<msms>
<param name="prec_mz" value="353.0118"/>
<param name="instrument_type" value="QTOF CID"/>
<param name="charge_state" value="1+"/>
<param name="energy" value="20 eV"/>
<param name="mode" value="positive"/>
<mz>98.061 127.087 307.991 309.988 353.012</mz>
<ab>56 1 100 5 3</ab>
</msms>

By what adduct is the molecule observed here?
[M+H]+
Chemical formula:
C12H14Cl2N2O4S
Write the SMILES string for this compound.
CC1OCCN(S(=O)(=O)c2cccc(Cl)c2Cl)C1C(N)=O
